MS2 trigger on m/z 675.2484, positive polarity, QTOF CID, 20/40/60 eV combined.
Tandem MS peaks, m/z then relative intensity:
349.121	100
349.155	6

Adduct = [2M+Na]+
Formula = C15H22N2O4S
